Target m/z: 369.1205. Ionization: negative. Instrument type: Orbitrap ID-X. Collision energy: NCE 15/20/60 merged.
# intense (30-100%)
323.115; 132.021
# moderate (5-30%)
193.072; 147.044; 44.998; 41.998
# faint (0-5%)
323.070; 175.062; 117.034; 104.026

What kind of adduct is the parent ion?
[M+HCOO]-
Neutral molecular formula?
C17H16N4O3
Compound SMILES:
COc1cccc2cc(C(=O)NC3CN(c4cnccn4)C3)oc12
